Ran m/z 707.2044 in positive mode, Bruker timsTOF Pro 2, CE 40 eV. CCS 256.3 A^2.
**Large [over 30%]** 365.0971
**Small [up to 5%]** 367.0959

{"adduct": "[2M+Na]+", "formula": "C15H22N2O3S2", "precursor_ion": "C30H44N4NaO6S4+"}
